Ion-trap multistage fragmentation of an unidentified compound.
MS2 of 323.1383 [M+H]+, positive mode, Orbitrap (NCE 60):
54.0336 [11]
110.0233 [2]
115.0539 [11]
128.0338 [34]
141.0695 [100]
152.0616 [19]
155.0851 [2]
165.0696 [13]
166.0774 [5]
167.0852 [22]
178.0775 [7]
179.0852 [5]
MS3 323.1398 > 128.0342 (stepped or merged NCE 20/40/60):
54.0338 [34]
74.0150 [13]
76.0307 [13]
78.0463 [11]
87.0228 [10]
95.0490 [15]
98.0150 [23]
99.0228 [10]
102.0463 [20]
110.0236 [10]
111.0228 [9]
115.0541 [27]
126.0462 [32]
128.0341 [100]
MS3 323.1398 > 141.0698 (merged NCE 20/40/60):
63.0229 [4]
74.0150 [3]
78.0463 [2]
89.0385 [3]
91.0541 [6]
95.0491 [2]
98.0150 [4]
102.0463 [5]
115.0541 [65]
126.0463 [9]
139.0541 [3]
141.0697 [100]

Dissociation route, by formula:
C19H19N2O3+ -(C8H10N2O3)-> C11H9+
{"formula": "C19H18N2O3", "smiles": "Cc1nc(C(=O)N2CC(OCc3cccc4ccccc34)C2)co1"}
